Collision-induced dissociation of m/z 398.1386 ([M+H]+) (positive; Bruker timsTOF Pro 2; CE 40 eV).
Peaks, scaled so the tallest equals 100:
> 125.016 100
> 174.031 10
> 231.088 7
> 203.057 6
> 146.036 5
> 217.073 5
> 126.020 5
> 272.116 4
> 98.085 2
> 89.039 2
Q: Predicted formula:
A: C20H20ClN5O2
Q: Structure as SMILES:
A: O=C(c1cc2c(=O)[nH]cnc2cn1)N1CCCN(Cc2ccc(Cl)cc2)CC1
